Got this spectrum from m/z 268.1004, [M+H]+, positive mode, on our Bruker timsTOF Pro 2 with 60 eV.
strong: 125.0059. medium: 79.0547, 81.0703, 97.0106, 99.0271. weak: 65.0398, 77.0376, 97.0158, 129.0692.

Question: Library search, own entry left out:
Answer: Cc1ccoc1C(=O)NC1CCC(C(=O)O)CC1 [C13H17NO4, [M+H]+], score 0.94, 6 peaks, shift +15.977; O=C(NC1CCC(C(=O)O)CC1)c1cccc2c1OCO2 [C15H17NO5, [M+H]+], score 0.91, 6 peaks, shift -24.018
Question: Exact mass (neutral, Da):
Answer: 267.0929
Question: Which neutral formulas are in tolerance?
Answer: C13H17NO3S (+0.8 ppm), C11H19F2NS2 (+1.6 ppm), C10H15F2NO5 (+4.8 ppm), C5H13F4N5O3 (-8.7 ppm); 19 CHNOPSFCl formulas within 10 ppm
Question: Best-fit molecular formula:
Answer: C13H17NO3S
Question: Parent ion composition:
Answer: C13H18NO3S+
Question: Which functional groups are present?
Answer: carboxylic acid, amide, thiophene
Question: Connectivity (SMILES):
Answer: C1(C(=O)O)CCC(NC(=O)c2sccc2C)CC1
